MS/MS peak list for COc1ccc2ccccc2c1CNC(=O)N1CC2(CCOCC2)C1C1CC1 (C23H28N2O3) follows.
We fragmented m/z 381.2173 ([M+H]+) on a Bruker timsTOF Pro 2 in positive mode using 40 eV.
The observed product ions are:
    79.0548 | 10 <C6H7+>
    81.0705 | 6 <C6H9+>
    91.0548 | 10 <C7H7+>
    93.0703 | 8 <C7H9+>
    105.0705 | 12 <C8H9+>
    107.0859 | 14 <C8H11+>
    115.0546 | 5 <C9H7+>
    119.0857 | 5 <C9H11+>
    121.1017 | 5 <C9H13+>
    133.1016 | 6 <C10H13+>
    141.0704 | 54 <C11H9+>
    143.0859 | 6 <C11H11+>
    150.0922 | 6 <C9H12NO+>
    151.1122 | 4 <C10H15O+>
    171.0809 | 100 <C12H11O+>
    194.1181 | 8 <C11H16NO2+>
CCS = 193.4
